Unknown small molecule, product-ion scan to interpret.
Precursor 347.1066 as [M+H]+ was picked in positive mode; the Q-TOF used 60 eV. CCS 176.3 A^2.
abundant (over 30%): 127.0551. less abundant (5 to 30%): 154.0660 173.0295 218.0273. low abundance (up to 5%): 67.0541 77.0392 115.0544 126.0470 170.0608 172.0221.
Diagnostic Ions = 77.0392 = phenyl
Formula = C17H18N2O4S
Rdbe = 10
Groups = amide; aniline nitrogen; sulfonamide; benzene ring
Smiles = O=C(CN1c2cccc3cccc(c23)S1(=O)=O)NC1CCOCC1
